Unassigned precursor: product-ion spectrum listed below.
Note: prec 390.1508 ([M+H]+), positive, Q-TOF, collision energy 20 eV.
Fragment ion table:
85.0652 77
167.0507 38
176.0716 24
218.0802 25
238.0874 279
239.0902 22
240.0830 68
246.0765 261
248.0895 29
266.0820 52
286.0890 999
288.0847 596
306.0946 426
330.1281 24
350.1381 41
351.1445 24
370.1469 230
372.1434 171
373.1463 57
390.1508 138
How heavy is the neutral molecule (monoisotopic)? 389.1450
Precursor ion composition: C18H23F3NO5+
Mass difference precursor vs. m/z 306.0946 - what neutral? C5H8O
Formula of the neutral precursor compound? C18H22F3NO5
Q: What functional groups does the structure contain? carboxylic acid; amide; benzene ring; trifluoromethyl
Molecular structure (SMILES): CC(Oc1ccccc1C(F)(F)F)C(=O)N(CCC(=O)O)C1CCOCC1
